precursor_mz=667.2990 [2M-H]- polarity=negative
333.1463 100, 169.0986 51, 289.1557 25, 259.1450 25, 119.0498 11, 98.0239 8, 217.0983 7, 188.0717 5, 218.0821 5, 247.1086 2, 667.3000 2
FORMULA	C17H22N2O5
NAME	2-methoxy-5-({[5-oxo-1-(propan-2-yl)pyrrolidin-3-yl]formamido}methyl)benzoic acid
SMILES	O=C1CC(C(=O)NCc2ccc(OC)c(C(=O)O)c2)CN1C(C)C
INSTRUMENT	Bruker timsTOF Pro 2
COLLISION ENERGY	20/40/60 eV combined
CCS	254.1
